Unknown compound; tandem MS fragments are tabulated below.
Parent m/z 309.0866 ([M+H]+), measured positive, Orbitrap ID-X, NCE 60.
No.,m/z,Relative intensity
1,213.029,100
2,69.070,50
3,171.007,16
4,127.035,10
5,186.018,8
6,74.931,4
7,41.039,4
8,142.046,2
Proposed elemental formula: C15H14F2N2OS. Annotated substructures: amide, benzene ring, thiazole, aryl fluoride. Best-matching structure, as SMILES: C1CCCC1C(=O)Nc1nc(-c2ccc(F)cc2F)cs1.
